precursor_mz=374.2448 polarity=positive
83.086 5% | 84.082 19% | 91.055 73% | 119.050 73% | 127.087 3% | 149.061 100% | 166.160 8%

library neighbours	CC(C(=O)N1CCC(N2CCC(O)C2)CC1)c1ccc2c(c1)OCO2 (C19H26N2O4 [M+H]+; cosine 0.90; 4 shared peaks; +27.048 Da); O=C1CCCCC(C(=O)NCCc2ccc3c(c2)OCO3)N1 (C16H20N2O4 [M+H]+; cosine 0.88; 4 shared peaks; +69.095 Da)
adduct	[M+H]+
formula	C21H31N3O3
fragments	166.160 C11H20N+, 149.061 C9H9O2+, 119.050 C8H7O+, 91.055 C7H7+, 84.082 C5H10N+, 83.086 C6H11+
diagnostic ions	91.055 = benzyl/tropylium, 84.082 = tetrahydropyridinium (piperidine type)
smiles	CC(NC(=O)NC1CCN(C2CCCCC2)CC1)c1ccc2c(c1)OCO2
instrument	Bruker timsTOF Pro 2
collision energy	60 eV
